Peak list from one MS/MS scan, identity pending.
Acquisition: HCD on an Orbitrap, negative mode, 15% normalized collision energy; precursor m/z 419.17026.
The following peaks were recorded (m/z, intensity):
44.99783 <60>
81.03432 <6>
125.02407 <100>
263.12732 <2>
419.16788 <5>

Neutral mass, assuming [M+HCOO]-: 419.17026 - 44.9982 = 374.1721 Da.
Only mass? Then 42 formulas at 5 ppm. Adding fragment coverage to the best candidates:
C17H30F4S2 -1.2 ppm, 100%
C21H26O6 -2.4 ppm, 100%
C17H23ClN8 -3.6 ppm, 100%
Rather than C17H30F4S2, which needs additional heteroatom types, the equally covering C21H26O6 is selected (-2.4 ppm, RDBE 9).
Proposed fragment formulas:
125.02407 C6H5O3-, loss of C16H22O5
81.03432 C5H5O-, loss of C17H22O7
44.99783 CHO2-, loss of C21H26O6
Cleavage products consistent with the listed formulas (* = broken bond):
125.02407 *OC(=O)C=CC=CC=O
81.03432 *C=CC=CC=O
Structure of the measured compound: Ustusolate e, C21H26O6, CC1(C)CCCC2(C)C1C(OC(=O)C=CC=CC=O)C=C1COC(=O)C12O.
